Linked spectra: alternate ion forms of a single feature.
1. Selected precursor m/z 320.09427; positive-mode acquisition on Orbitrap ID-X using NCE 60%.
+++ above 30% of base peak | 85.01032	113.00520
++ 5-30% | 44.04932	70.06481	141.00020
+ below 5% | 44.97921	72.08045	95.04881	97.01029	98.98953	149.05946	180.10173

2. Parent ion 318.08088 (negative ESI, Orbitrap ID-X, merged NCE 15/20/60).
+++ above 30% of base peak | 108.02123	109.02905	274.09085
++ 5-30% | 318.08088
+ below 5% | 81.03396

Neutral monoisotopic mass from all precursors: 319.0870 from 320.09427 as [M+H]+; 319.0882 from 318.08088 as [M-H]-.
1. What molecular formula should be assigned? C16H17NO4S
2. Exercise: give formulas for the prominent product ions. from the [M-H]- precursor, 274.09085 C15H16NO2S-, 109.02905 C6H5O2-, 108.02123 C6H4O2-
3. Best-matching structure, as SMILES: CN(CC1COc2ccccc2O1)C(C(=O)O)c1ccsc1
